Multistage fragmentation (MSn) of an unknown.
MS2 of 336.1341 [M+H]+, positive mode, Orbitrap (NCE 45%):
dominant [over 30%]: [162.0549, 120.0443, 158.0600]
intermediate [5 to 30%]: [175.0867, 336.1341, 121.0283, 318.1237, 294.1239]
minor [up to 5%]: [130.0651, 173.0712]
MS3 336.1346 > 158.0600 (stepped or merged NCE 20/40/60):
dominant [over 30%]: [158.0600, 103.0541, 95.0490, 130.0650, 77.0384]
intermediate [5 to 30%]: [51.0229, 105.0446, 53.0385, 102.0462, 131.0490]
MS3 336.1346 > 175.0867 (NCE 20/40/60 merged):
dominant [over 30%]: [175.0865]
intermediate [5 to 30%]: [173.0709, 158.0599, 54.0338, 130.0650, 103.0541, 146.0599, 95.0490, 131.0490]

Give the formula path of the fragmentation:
C19H18N3O3+ -(C9H10N2O2)-> C10H8NO+
C19H18N3O3+ -(C9H7NO2)-> C10H11N2O+
Which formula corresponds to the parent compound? C19H17N3O3. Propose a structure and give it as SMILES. CC(=O)Nc1ccc(C(=O)NCc2cncc(-c3ccco3)c2)cc1.
